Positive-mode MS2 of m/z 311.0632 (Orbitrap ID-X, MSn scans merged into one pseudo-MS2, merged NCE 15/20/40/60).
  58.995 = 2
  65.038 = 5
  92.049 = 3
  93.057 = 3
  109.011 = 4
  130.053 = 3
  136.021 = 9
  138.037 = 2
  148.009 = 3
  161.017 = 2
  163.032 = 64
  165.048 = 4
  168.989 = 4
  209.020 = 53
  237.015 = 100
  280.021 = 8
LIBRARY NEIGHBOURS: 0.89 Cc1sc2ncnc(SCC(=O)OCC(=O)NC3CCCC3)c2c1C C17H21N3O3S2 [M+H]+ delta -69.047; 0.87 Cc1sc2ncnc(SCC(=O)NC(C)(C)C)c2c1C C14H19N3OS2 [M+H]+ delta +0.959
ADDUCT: [M+H]+
FORMULA: C12H14N4O2S2
FRAGMENTS: 280.021 C11H10N3O2S2+; 237.015 C10H9N2OS2+; 209.020 C9H9N2S2+; 165.048 C8H9N2S+; 163.032 C8H7N2S+; 148.009 C7H4N2S+
SMILES: CNC(=O)NC(=O)CSc1ncnc2sc(C)c(C)c12
